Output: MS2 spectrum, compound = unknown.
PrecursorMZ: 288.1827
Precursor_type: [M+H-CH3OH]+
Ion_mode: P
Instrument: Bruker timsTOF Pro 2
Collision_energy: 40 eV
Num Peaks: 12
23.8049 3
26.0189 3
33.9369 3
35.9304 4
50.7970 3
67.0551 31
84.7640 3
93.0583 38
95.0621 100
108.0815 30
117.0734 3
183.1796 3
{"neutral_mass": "319.2008", "fragments": "108.0815 C7H10N+; 95.0621 C5H7N2+; 93.0583 C6H7N+; 67.0551 C5H7+", "formula": "C16H25N5O2", "rdbe": "7", "smiles": "COCn1ncc(C)c1CNC1CC(Cn2cccn2)CC1O"}
